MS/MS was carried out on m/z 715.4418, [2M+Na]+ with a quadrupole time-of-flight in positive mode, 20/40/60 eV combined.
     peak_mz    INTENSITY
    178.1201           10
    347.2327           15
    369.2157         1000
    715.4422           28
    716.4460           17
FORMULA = C20H30N2O3
FRAGMENTS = 369.2157 C20H30N2NaO3+
SMILES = CCOc1ccccc1CCNC(=O)N1CCC(C2CCCO2)CC1
NAME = N-[2-(2-ethoxyphenyl)ethyl]-4-(oxolan-2-yl)piperidine-1-carboxamide
